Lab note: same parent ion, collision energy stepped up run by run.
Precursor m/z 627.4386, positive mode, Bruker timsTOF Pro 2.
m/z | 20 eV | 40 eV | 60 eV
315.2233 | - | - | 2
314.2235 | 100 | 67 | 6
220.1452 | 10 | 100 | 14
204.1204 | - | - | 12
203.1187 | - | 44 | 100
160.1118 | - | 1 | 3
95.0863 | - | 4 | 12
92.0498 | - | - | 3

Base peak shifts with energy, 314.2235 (C19H28N3O+) first, then 203.1187 (C12H15N2O+) at the top of the ramp.
ADDUCT: [2M+H]+
FRAGMENTS: 314.2235 C19H28N3O+; 220.1452 C12H18N3O+; 203.1187 C12H15N2O+; 95.0863 C7H11+
FORMULA: C19H27N3O
SMILES: O=C(NC1CCCC12CC2)N1CCC(Cc2cccnc2)CC1
NAME: 4-[(pyridin-3-yl)methyl]-N-{spiro[2.4]heptan-4-yl}piperidine-1-carboxamide
